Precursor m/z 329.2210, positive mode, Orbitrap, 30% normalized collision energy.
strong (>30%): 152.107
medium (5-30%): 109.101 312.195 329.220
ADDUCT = [M+H]+
NEUTRAL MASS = 328.2151
FORMULA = C20H28N2O2
FRAGMENTS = 312.195 C20H26NO2+; 152.107 C9H14NO+; 109.101 C8H13+
SMILES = O=C(CC1CC2CCC(C1)N2)Nc1ccc(OC2CCCC2)cc1
